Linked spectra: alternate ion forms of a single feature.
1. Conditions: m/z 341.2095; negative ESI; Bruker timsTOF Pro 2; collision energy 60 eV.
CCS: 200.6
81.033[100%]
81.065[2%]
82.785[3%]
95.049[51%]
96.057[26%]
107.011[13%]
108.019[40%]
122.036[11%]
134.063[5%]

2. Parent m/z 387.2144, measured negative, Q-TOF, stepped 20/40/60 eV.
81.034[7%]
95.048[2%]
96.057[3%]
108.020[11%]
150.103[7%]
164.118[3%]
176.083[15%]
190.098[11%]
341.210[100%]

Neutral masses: 342.2168 from 341.2095 as [M-H]-; 342.2162 from 387.2144 as [M+HCOO]-.
1. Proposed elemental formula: C18H26N6O
2. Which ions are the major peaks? from the [M+HCOO]- precursor, 341.210 C18H25N6O-; 190.098 C10H12N3O-; 176.083 C9H10N3O-; 150.103 C8H12N3-; 108.020 C4H2N3O-
3. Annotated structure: n1cc(NC(=O)Nc2cnn(C3CCCC3)c2C)cn1C(C)C1CC1
